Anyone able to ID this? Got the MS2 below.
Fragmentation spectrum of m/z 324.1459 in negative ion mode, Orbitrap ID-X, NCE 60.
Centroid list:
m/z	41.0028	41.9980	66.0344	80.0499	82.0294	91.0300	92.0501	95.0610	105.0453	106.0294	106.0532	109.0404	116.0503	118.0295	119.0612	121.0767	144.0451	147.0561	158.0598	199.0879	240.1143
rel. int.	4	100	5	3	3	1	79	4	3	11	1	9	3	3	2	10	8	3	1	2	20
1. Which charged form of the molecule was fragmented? [M-H]-
2. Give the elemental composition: C17H19N5O2
3. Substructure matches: amide; urea; benzene ring; pyrazole
4. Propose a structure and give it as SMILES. CC1=C(C(=O)Nc2ccccc2)C(c2cn(C)nc2C)NC(=O)N1
5. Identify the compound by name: 4-(1,3-dimethyl-1H-pyrazol-4-yl)-6-methyl-2-oxo-N-phenyl-1,2,3,4-tetrahydro-5-pyrimidinecarboxamide
